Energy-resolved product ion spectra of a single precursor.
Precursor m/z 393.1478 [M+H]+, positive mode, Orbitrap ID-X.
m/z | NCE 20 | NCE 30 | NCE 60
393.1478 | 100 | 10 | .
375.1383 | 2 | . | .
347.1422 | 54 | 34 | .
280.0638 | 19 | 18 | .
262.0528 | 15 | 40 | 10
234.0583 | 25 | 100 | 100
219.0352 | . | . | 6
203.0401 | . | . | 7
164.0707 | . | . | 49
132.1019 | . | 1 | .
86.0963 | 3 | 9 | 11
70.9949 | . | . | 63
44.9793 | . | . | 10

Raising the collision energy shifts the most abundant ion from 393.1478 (C19H25N2O5S+) to 234.0583 (C12H12NO2S+).
1. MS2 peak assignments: 347.1422 C18H23N2O3S+, 262.0528 C13H12NO3S+, 234.0583 C12H12NO2S+, 86.0963 C5H12N+
2. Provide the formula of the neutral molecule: C19H24N2O5S
3. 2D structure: COc1cccc(-c2nc(CC(=O)NC(CC(C)C)C(=O)O)cs2)c1OC
